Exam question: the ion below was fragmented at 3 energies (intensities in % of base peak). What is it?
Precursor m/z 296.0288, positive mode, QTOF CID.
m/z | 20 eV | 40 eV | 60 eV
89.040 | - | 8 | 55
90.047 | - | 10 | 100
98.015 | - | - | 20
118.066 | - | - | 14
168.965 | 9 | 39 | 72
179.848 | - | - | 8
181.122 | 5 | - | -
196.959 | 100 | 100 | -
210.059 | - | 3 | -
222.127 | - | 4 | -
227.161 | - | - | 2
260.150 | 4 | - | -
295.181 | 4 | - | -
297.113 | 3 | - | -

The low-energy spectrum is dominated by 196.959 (C8H6BrO+), the high-energy spectrum by 90.047 (C7H6+).
Ion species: [M+H-NH3]+. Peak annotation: 196.959 C8H6BrO+, 168.965 C7H6Br+, 118.066 C8H8N+, 98.015 C8H2+, 90.047 C7H6+, 89.040 C7H5+. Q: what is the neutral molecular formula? C13H17BrN2O2. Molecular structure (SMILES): Cc1c(Br)cccc1C(=O)NCC(C)(C)C(N)=O.
